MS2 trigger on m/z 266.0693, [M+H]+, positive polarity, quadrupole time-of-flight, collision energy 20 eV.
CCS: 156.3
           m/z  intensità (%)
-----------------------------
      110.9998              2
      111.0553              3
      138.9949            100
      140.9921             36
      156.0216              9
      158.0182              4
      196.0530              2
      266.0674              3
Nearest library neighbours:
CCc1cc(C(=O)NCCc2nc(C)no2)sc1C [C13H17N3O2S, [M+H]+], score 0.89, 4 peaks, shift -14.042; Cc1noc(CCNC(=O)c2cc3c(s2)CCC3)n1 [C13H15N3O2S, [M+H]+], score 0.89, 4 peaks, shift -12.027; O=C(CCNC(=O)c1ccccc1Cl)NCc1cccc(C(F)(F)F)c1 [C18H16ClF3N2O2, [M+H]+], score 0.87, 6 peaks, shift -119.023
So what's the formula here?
C12H12ClN3O2
Main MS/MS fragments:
156.0216 C7H7ClNO+; 138.9949 C7H4ClO+
Give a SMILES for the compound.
CC(C)(NC(=O)c1ccc(Cl)cc1)c1ncon1
Identify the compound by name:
4-chloro-N-[2-(1,2,4-oxadiazol-3-yl)propan-2-yl]benzamide
